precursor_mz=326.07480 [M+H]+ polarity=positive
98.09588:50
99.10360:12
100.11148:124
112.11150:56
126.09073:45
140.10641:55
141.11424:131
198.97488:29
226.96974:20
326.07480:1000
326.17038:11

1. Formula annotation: C15H20BrNO2
2. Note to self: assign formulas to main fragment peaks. 141.11424 C8H15NO+; 140.10641 C8H14NO+; 112.11150 C7H14N+; 100.11148 C6H14N+; 98.09588 C6H12N+
3. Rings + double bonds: 6
4. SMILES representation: Cc1cc(OCC(=O)N2CCC(C)CC2)ccc1Br
5. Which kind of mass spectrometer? Orbitrap ID-X
6. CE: 20% (normalized)
